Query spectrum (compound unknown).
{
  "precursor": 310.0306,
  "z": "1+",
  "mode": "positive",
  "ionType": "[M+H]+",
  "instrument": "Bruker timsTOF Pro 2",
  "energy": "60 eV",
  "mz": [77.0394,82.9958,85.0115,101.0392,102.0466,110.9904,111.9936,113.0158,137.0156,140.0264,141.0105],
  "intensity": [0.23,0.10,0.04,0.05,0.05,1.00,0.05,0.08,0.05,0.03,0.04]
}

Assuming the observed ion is [M+H]+, M is 310.0306 - 1.0073 = 309.0233 Da.
We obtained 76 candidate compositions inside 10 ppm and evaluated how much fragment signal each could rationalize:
C9H9F2N3O5S +0.7 ppm, 100%
C8H7F3N5O3P -1.7 ppm, 100%
C14H12ClNO3S +2.2 ppm, 100%
C12H11N3O3S2 -2.8 ppm, 100%
Coverage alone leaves C14H12ClNO3S and C12H11N3O3S2 tied. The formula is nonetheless C14H12ClNO3S (+2.2 ppm, RDBE 9).
Explaining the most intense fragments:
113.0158 C6H6Cl+, loss of C8H7NO3S
110.9904 C5H3OS+, loss of C9H10ClNO2
101.0392 C8H5+, loss of C6H8ClNO3S
82.9958 C4H3S+, loss of C10H10ClNO3
77.0394 C6H5+, loss of C8H8ClNO3S; phenyl
Correct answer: O=C(O)CC(NC(=O)c1cccs1)c1ccccc1Cl with formula C14H12ClNO3S
